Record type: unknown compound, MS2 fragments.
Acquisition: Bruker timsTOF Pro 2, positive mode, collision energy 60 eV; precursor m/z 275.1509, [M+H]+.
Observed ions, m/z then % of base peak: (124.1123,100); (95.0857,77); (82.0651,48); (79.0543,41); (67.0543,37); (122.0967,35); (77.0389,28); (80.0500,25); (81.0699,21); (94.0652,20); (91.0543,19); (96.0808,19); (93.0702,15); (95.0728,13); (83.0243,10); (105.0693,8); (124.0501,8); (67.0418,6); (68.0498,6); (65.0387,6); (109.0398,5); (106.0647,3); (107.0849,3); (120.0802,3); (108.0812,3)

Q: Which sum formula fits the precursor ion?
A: C14H19N4O2+
Q: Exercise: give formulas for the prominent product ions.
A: 124.1123 C8H14N+, 95.0857 C7H11+, 82.0651 C5H8N+, 79.0543 C6H7+, 67.0543 C5H7+
Q: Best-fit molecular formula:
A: C14H18N4O2
Q: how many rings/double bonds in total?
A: 8
Q: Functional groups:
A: secondary amine; pyrrolidine
Q: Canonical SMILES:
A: Cc1nc(-c2noc(C34CCCCC3NCC4)n2)co1
Q: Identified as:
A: rac-(3aR,7aS)-3a-[3-(2-methyl-1,3-oxazol-4-yl)-1,2,4-oxadiazol-5-yl]-octahydro-1H-indole
